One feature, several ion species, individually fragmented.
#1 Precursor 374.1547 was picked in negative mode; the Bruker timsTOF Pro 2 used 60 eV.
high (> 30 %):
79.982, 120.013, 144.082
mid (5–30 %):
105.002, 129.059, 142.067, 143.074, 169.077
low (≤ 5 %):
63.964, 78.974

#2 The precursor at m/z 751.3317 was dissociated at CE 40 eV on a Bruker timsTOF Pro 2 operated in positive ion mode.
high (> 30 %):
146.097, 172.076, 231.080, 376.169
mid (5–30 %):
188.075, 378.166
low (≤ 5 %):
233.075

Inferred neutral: 375.1620 from 374.1547 as [M-H]-; 375.1622 from 751.3317 as [2M+H]+
- Which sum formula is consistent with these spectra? C19H25N3O3S
- Main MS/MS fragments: from the [2M+H]+ precursor, 188.075 C8H14NO2S+; 172.076 C11H10NO+; 146.097 C10H12N+
- What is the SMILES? c1(C)ccc2[nH]c(C(=O)NC3CCCN(S(=O)(=O)C4CC4)C3)cc2c1C
- Compound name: N-[(3R)-1-(cyclopropanesulfonyl)piperidin-3-yl]-4,5-dimethyl-1H-indole-2-carboxamide
